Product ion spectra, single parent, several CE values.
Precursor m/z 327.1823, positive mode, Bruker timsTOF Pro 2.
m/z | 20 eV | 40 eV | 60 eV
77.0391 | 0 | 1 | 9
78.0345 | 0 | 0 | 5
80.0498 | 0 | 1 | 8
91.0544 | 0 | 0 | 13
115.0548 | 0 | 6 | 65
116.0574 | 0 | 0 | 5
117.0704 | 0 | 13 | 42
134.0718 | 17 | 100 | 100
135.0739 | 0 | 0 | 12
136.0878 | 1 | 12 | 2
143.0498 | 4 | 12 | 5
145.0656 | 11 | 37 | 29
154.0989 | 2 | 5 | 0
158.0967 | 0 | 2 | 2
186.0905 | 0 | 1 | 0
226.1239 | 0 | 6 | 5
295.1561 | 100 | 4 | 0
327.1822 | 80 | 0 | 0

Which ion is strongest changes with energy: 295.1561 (C17H19N4O+) at the low end, 134.0718 (C7H8N3+) at the high end.
1. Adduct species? [M+H]+
2. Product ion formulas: 295.1561 C17H19N4O+; 145.0656 C10H9O+; 143.0498 C10H7O+; 136.0878 C7H10N3+; 134.0718 C7H8N3+; 117.0704 C9H9+; 115.0548 C9H7+; 91.0544 C7H7+
3. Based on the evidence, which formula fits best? C18H22N4O2
4. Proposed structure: COCc1nc2n(n1)CC(NC(=O)c1cccc3c1CCC3)CC2
